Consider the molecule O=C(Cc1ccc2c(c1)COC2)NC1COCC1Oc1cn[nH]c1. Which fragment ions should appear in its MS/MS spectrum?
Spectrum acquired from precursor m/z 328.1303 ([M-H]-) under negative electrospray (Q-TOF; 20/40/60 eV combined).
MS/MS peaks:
msms = [(82.0182, 24), (103.0557, 6), (109.0413, 21), (133.0655, 9), (138.0672, 7), (139.0512, 4), (151.0511, 6), (159.0454, 17), (168.0781, 100), (194.0575, 30), (218.0825, 4), (328.1313, 88)]
CCS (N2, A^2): 176.1
